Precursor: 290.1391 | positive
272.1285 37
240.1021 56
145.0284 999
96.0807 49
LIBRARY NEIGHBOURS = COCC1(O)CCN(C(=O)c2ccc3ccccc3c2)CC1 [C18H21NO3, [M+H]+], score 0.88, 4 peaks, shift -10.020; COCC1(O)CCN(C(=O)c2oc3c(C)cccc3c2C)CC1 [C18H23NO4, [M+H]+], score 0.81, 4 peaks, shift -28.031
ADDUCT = [M+H]+
FORMULA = C16H19NO4
NEUTRAL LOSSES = H2O (water) to 272.1285
SMILES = COCC1(O)CCN(C(=O)c2coc3ccccc23)CC1
INSTRUMENT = Orbitrap ID-X
COLLISION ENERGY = 30% (normalized)
